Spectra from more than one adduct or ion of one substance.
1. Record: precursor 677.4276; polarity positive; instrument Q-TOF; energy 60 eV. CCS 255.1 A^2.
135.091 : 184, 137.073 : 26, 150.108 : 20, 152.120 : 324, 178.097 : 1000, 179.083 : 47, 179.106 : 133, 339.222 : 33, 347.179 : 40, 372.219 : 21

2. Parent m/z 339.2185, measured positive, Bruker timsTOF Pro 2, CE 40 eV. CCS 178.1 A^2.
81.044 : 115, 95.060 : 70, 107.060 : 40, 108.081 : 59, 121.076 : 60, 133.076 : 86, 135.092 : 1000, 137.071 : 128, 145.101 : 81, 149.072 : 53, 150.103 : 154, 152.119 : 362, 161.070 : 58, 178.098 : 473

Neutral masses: 338.2102 from 677.4276 as [2M+H]+; 338.2112 from 339.2185 as [M+H]+.
Formula	C20H26N4O
Fragments	from the [M+H]+ precursor, 178.098 C9H12N3O+; 152.119 C8H14N3+; 150.103 C8H12N3+; 137.071 C7H9N2O+; 135.092 C8H11N2+
Smiles	c1ccc2c(c1)CC(C)(CNC(=O)N1CCC(c3ccn[nH]3)CC1)C2
